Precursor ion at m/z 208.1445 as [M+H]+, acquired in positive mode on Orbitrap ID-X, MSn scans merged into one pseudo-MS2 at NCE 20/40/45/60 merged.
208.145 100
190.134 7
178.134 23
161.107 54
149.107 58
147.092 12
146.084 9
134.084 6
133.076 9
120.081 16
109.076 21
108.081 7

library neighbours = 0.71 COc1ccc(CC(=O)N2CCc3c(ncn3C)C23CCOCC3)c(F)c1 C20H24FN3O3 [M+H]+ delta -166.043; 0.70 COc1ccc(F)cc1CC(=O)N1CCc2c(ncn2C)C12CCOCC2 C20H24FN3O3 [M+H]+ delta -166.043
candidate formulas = C11H17N3O (+0.3 ppm)
formula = C11H17N3O
fragments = 178.134 C10H16N3+; 161.107 C10H13N2+; 149.107 C9H13N2+; 147.092 C9H11N2+; 146.084 C9H10N2+; 133.076 C8H9N2+; 120.081 C8H10N+; 109.076 C6H9N2+
neutral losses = CH2O (formaldehyde) to 178.134
smiles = C1CC2(CCO1)NCCc1c2ncn1C
